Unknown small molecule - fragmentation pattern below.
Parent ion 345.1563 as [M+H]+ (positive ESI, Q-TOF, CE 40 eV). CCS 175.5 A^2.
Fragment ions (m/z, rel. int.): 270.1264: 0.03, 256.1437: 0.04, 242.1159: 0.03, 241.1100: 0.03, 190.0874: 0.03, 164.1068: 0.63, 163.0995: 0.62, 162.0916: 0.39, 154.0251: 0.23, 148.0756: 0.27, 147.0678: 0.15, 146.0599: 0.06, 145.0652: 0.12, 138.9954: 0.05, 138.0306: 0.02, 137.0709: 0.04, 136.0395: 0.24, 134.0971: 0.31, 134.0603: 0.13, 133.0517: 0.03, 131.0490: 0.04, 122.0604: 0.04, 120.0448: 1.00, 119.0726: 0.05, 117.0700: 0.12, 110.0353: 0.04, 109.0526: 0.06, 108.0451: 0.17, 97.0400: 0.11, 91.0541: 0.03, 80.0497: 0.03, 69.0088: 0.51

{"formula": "C17H20N4O4", "rdbe": "10", "groups": "amide; nitro; benzene ring; pyrazole", "name": "4-(1-ethyl-3-methyl-4-nitro-1H-pyrazole-5-carbonyl)-2,2-dimethyl-3,4-dihydro-2H-1,4-benzoxazine", "smiles": "CCn1nc(C)c([N+](=O)[O-])c1C(=O)N1CC(C)(C)Oc2ccccc21"}
